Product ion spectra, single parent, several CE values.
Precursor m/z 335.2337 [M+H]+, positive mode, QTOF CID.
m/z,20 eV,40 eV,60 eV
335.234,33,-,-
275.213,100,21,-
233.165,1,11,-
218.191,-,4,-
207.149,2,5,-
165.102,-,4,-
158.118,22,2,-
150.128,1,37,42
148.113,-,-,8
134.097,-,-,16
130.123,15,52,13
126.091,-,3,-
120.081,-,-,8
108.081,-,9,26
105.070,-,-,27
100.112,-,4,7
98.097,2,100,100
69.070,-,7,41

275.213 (C17H27N2O+) rules the low-energy spectrum, and 98.097 (C6H12N+) rules the high-energy one.
Formula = C19H30N2O3
Smiles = COC(=O)C(NCC(=O)Nc1c(C)cccc1C(C)C)C(C)(C)C
